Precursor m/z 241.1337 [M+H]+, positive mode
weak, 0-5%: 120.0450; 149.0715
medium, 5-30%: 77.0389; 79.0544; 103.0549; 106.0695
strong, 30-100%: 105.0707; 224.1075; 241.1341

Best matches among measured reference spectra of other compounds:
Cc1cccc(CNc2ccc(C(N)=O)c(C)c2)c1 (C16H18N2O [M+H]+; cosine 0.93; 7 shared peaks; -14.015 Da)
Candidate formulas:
C7H18ClFN6 (-0.5 ppm), C15H16N2O (+0.7 ppm), C13H21O2P (-6.2 ppm), C9H18F2N2O3 (-8.9 ppm), C9H21ClN2O3 (+9.8 ppm); 10 CHNOPSFCl formulas within 10 ppm
Molecular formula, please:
C15H16N2O
Top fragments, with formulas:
224.1075 C15H14NO+; 120.0450 C7H6NO+; 105.0707 C8H9+; 103.0549 C8H7+; 79.0544 C6H7+; 77.0389 C6H5+
What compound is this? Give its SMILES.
c1cc(NCc2ccccc2C)ccc1C(N)=O
What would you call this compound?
4-{[(2-methylphenyl)methyl]amino}benzamide
Instrument:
Bruker timsTOF Pro 2
CE:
stepped 20/40/60 eV
Collision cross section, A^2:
162.6
